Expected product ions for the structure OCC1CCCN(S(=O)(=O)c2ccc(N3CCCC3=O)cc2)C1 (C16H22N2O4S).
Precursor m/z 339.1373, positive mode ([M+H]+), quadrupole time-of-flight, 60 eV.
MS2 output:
[160.0764 100 C10H10NO+ / 117.0586 66 C8H7N+ / 104.0505 58 C7H6N+ / 132.0447 40 C8H6NO+ / 115.0548 24 C9H7+ / 132.0816 19 C9H10N+ / 176.0715 16 / 91.0551 15]
